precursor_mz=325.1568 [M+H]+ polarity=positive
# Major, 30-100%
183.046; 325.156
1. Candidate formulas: C16H21FN2O4 (+3.0 ppm), C13H26Cl2N4O (+3.6 ppm), C12H20N8OS (+4.5 ppm); 43 CHNOPSFCl formulas within 10 ppm
2. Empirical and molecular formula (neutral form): C16H21FN2O4
3. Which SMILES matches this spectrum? COc1ccc(F)c(C(=O)N2CC3OCCN(C)C3C2)c1OC
4. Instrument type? Bruker timsTOF Pro 2
5. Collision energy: 20 eV
6. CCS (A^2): 175.9
